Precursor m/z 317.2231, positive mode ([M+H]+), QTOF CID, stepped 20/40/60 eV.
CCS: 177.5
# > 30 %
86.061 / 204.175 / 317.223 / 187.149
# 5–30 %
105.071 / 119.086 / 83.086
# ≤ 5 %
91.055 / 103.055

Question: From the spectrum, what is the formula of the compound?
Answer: C19H28N2O2
Question: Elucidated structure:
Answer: O=C(NCCc1ccc(C2CCCCC2)cc1)C1COCCN1
